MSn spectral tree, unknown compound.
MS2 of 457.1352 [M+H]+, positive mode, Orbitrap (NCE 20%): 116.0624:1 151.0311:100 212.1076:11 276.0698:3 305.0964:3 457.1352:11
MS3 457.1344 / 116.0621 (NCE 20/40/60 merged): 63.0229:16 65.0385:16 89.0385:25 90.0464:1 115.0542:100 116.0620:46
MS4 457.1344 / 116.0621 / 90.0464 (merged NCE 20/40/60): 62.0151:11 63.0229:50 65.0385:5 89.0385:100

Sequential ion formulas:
C24H26ClN2O3S+, minus C15H18ClN2O3S gives C9H8+, minus C2H2 gives C7H6+
1. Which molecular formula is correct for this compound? C24H25ClN2O3S
2. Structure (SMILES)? COc1ccc(S(=O)(=O)Nc2ccccc2CN(C)CC=Cc2ccc(Cl)cc2)cc1
3. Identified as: kn-92
